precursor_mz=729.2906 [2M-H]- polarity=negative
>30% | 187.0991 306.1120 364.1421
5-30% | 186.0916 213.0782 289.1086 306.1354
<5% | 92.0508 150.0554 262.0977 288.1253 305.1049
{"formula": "C19H19N5O3", "precursor_ion": "C38H37N10O6-", "smiles": "CCc1n[nH]c(-c2ccccc2NC(=O)c2ccc(OCC(N)=O)cc2)n1", "instrument": "Bruker timsTOF Pro 2", "collision_energy": "60 eV", "ccs": "256.3"}
